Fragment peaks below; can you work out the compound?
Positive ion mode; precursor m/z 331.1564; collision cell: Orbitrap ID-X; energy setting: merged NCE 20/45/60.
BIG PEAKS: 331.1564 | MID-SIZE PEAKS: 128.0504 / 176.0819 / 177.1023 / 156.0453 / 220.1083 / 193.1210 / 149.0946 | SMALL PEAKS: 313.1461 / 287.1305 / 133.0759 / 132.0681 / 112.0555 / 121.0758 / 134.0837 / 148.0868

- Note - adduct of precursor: [M+H]+
- Best-matching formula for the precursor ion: C17H20FN4O2+
- Assigned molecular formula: C17H19FN4O2
- Which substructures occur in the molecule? amide, aniline nitrogen, pyridine, morpholine, aryl fluoride
- Best-matching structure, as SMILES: Cc1cc(F)cnc1C(=O)NCc1ccnc(N2CCOCC2)c1
